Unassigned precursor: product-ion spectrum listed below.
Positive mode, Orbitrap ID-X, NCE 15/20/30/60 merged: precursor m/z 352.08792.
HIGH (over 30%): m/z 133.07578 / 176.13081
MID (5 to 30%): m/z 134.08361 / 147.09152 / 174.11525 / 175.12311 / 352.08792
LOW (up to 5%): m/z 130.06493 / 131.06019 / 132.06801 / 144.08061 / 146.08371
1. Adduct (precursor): [M+H]+
2. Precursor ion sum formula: C16H19ClN3O2S+
3. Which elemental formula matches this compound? C16H18ClN3O2S
4. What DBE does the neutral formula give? 9
5. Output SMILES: CC1CN(C)c2ccccc2N(S(=O)(=O)c2cncc(Cl)c2)C1
